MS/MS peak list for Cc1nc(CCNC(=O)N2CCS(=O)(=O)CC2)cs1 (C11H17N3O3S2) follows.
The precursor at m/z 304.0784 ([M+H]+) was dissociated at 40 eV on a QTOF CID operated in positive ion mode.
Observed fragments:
(85.0117, 13), (126.0378, 100) C6H8NS+, (133.9916, 2) C3H4NO3S+, (136.0432, 4) C4H10NO2S+, (169.0439, 60) C7H9N2OS+
